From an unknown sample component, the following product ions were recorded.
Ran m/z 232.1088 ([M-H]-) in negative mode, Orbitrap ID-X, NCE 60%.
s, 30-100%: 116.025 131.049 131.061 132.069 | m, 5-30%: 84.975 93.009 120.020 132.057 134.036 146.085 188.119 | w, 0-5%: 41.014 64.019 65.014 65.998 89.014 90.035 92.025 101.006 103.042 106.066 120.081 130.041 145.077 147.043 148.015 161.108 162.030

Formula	C12H15N3O2
Smiles	CCC(C)n1ncc2c(C(=O)O)cc(C)nc21
